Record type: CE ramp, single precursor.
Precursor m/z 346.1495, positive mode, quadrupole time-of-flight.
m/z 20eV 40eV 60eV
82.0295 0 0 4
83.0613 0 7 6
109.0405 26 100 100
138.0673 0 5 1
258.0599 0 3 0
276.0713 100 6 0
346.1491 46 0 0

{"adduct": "[M+H]+", "fragments": "276.0713 C9H9F3N5O2+", "formula": "C14H18F3N5O2", "smiles": "C(C)C(CC)n1ncc(C(=O)NCc2noc(C(F)(F)F)n2)c1C"}
